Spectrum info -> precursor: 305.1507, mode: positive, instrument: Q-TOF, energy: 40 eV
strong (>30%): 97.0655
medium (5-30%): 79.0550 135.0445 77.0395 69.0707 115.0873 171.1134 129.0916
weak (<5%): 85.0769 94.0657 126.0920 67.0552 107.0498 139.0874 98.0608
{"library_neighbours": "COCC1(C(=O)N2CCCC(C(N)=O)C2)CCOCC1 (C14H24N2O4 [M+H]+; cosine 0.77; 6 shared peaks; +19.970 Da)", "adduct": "[M+H]+", "neutral_mass": "304.1423", "candidate_formulas": "C16H20N2O4 (+3.7 ppm), C16H21ClN4 (-6.7 ppm), C13H24N2O4S (-7.4 ppm); 31 CHNOPSFCl formulas within 10 ppm", "formula": "C16H20N2O4", "fragments": "171.1134 C8H15N2O2+, 97.0655 C6H9O+, 79.0550 C6H7+, 77.0395 C6H5+, 69.0707 C5H9+", "smiles": "COCC1(c2noc(-c3cccc(C)c3O)n2)CCCCO1"}
